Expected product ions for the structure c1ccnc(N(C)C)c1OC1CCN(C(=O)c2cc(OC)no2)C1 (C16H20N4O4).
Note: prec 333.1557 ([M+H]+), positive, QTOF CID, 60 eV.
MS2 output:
78.034|4% (C5H4N+)
80.050|4% (C5H6N+)
83.001|4% (C3HNO2+)
95.037|22%
95.061|3% (C5H7N2+)
96.045|53% (C5H6NO+)
109.052|8%
121.077|2% (C7H9N2+)
123.056|21% (C6H7N2O+)
124.064|100% (C6H8N2O+)
126.019|27% (C5H4NO3+)
137.071|9% (C7H9N2O+)
139.087|35% (C7H11N2O+)
149.071|4% (C8H9N2O+)
Collision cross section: 170.8
